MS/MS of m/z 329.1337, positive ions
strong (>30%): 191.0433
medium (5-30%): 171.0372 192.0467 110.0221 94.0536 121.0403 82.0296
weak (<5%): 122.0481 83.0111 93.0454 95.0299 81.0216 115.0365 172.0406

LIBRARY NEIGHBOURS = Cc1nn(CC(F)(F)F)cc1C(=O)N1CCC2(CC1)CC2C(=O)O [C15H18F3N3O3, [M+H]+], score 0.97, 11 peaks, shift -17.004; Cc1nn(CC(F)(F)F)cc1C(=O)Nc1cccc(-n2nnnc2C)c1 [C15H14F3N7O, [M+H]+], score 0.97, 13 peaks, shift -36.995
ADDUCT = [M+H]+
NEUTRAL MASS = 328.1259
CANDIDATE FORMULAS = C13H15F3N6O (+1.5 ppm), C12H26Cl2N4S (+2.7 ppm), C12H17FN6O4 (-9.5 ppm); 58 CHNOPSFCl formulas within 10 ppm
FORMULA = C13H15F3N6O
RDBE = 8
SMILES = Cc1nn(CC(F)(F)F)cc1C(=O)Nc1nnc(C)n1C1CC1
INSTRUMENT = Bruker timsTOF Pro 2
COLLISION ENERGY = 60 eV
CCS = 172.0
